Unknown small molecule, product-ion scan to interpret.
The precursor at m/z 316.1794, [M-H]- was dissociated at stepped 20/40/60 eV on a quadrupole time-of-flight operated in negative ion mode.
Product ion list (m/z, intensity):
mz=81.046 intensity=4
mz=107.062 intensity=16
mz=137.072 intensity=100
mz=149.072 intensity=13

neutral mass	317.1852
precursor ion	C16H22N5O2-
fragments	149.072 C8H9N2O-; 137.072 C7H9N2O-; 107.062 C6H7N2-; 81.046 C4H5N2-
formula	C16H23N5O2
rdbe	8
groups	amide, pyrazole
smiles	CCn1nc(C)c(C(=O)NCC2CCOC2c2cn[nH]c2)c1C
